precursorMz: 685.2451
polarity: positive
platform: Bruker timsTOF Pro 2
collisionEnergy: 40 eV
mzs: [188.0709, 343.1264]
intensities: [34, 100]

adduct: [2M+H]+
neutral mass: 342.1191
formula: C16H17F3N2O3
fragments: 343.1264 C16H18F3N2O3+; 188.0709 C11H10NO2+
smiles: O=C(Nc1cccc(C(=O)N2CCC(O)(C(F)(F)F)C2)c1)C1CC1
name: N-{3-[3-hydroxy-3-(trifluoromethyl)pyrrolidine-1-carbonyl]phenyl}cyclopropanecarboxamide
